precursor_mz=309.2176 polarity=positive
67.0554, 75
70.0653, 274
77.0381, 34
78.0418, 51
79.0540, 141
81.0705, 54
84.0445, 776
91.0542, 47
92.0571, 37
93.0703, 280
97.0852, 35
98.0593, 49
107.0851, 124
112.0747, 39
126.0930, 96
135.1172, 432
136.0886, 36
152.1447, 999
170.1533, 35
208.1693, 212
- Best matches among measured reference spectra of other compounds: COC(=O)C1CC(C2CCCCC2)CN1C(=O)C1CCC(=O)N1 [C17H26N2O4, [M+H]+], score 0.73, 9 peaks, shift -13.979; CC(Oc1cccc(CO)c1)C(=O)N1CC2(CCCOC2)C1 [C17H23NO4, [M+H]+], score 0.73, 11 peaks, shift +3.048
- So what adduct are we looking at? [M+H]+
- Predicted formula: C17H28N2O3
- Main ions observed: 152.1447 C10H18N+; 135.1172 C10H15+; 93.0703 C7H9+; 84.0445 C4H6NO+; 70.0653 C4H8N+
- Key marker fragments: 70.0653 = pyrrolinium (proline/pyrrolidine immonium)
- Which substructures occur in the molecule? amide, lactam, alcohol, pyrrolidine
- Translate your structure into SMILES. CC(C(=O)N1CCCC1C1CCCCC1O)C1CCC(=O)N1
- Instrument: Bruker timsTOF Pro 2
- Collision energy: 40 eV
- Collision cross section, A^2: 174.0
